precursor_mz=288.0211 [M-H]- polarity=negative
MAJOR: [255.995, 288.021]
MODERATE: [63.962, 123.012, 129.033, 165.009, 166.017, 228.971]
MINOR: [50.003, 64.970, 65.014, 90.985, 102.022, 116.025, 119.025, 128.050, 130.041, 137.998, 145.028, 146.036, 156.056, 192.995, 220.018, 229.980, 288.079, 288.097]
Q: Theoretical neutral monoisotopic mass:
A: 289.0288
Q: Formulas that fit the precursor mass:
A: C9H14Cl2FNO4 (-0.1 ppm), C10H12ClN3O3S (-1.4 ppm), C7H6F2N7O2P (-1.7 ppm), C17H8NO2P (-3.1 ppm), C11H13ClNO4P (+4.5 ppm); 27 CHNOPSFCl formulas within 5 ppm
Q: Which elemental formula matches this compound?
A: C10H12ClN3O3S
Q: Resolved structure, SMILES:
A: COCCS(=O)(=O)Nc1ccc2[nH]ncc2c1Cl
Q: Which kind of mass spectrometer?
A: Orbitrap ID-X
Q: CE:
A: merged NCE 20/30/60
